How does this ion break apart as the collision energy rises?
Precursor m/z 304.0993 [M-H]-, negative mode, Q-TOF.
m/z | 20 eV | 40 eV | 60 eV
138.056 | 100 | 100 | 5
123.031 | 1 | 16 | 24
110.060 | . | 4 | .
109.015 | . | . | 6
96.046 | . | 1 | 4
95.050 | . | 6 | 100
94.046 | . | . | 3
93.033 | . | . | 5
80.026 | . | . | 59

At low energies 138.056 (C7H8NO2-) dominates the spectrum; 95.050 (C6H7O-) does so at high energies.
- Candidate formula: C16H16FNO4
- Identify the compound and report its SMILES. CCc1occc1C(=O)NCC(C(=O)O)c1ccc(F)cc1
